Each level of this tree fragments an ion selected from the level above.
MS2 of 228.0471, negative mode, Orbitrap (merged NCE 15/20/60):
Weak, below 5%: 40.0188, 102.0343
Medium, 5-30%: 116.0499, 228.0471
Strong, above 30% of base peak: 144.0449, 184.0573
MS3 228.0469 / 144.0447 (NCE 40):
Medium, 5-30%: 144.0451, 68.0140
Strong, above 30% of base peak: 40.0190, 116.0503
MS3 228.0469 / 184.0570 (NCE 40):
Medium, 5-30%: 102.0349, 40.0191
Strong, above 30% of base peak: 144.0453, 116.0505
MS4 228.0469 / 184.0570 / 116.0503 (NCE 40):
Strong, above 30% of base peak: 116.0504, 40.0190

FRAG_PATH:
C10H8F2NO3-, minus CH2F2O2 gives C9H6NO-
C10H8F2NO3-, minus CO2 gives C9H8F2NO-, minus CH2F2O gives C8H6N-
{"adduct": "[M-H]-", "formula": "C10H9F2NO3", "smiles": "CC(=O)Nc1ccccc1C(F)(F)C(=O)O", "name": "2-(2-acetamidophenyl)-2,2-difluoroacetic acid"}
